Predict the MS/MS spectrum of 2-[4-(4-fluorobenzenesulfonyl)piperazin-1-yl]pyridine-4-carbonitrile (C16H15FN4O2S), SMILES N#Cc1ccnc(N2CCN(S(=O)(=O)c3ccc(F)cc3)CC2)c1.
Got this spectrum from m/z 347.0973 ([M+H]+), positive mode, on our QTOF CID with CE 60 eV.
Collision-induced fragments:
# INTENSE (30-100%)
68.050,103.030,120.056,146.072
# MODERATE (5-30%)
95.029,105.045,119.061,132.056,144.056,158.072
# FAINT (0-5%)
75.023,76.018,93.045,133.063,160.087
CCS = 177.7
